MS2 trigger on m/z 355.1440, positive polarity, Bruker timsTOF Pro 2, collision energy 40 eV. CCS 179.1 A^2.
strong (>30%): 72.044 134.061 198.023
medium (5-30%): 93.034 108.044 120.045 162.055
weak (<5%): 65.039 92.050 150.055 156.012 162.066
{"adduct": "[M+H]+", "formula": "C15H22N4O4S", "smiles": "CC(=O)Nc1ccc(S(=O)(=O)N2CCN(C(=O)N(C)C)CC2)cc1"}
